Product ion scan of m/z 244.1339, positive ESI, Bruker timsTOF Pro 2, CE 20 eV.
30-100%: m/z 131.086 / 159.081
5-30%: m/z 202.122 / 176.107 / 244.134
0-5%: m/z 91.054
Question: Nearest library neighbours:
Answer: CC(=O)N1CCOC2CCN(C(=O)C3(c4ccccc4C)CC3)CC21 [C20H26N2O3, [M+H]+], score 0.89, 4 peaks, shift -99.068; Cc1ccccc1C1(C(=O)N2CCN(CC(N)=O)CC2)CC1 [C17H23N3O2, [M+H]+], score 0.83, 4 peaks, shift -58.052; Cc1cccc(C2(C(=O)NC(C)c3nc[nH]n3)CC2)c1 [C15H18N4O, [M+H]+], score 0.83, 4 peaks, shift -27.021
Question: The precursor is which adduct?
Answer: [M+H-CH3OH]+
Question: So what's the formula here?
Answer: C16H21NO3
Question: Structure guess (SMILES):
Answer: COC(=O)CC(C)NC(=O)C1(c2ccccc2C)CC1
